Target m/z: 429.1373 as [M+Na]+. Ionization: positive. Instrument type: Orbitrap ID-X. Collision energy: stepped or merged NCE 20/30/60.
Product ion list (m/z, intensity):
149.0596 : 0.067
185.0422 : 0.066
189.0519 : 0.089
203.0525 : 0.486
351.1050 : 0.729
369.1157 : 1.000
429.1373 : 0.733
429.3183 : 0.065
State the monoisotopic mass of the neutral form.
406.1475
Precursor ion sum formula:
C17H26NaO11+
Annotated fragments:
369.1157 C15H22NaO9+, 351.1050 C15H20NaO8+, 203.0525 C6H12NaO6+, 189.0519 C9H10NaO3+, 149.0596 C9H9O2+
Fragment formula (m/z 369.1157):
C15H22NaO9+
Which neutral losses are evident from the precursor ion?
C2H4O2 (acetic acid) to 369.1157
So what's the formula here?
C17H26O11
RDB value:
5
Any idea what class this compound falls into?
Terpene glycosides
From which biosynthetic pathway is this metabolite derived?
Terpenoids; Monoterpenoids; Iridoids monoterpenoids
What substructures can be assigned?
ester; alcohol; glycoside
Known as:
8-O-Acetylharpagide
Give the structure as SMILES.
CC(=O)OC1(C)CC(O)C2(O)C=COC(OC3OC(CO)C(O)C(O)C3O)C12
